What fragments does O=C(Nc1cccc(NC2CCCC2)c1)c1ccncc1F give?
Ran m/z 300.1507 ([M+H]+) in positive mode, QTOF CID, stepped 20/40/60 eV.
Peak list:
92.0500	6
96.0248	8
98.0404	13
110.0604	15
124.0197	13
167.0609	3
184.0872	3
194.0716	7
212.0823	33
214.0781	4
232.0887	100
300.1512	4
Collision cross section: 177.6
